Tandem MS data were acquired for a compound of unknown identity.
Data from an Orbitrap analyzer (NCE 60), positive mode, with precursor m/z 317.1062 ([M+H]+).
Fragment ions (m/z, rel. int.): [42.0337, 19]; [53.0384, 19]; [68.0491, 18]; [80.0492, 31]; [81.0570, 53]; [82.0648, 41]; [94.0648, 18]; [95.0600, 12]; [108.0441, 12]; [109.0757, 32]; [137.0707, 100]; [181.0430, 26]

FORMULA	C15H16N4O2S
SMILES	COc1ncc(Cn2cnc3sc(C)c(C)c3c2=O)c(C)n1
